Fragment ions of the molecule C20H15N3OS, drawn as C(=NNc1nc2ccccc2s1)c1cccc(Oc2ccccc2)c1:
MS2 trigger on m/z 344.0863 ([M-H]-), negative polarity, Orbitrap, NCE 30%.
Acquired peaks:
abundant [> 30 %]: 148.0088 [C7H4N2S-] | less abundant [5–30 %]: 134.0059 [C7H4NS-], 149.0165 [C7H5N2S-], 344.0840 [C20H14N3OS-]
